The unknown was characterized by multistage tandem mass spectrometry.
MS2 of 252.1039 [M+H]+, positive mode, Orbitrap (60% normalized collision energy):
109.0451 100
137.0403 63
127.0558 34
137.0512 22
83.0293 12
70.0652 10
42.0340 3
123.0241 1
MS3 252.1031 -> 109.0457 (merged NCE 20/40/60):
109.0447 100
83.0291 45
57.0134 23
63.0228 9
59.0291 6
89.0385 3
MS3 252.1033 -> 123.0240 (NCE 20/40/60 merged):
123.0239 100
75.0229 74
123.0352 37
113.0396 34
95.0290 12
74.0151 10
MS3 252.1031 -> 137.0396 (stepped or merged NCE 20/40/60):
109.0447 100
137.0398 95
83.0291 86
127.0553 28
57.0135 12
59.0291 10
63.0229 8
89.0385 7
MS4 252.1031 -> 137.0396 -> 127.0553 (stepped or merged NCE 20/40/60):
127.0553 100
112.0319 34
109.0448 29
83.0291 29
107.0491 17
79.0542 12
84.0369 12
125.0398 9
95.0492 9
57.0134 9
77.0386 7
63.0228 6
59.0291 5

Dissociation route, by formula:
C13H15FNO3+ -(C6H9NO3)-> C7H6F+
C13H15FNO3+ -(C6H11NO2)-> C7H4FO+
C13H15FNO3+ -(C5H9NO2)-> C8H6FO+
Q: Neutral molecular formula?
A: C13H14FNO3
Q: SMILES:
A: Cc1cc(F)cc(C(=O)NC2(C(=O)O)CCC2)c1
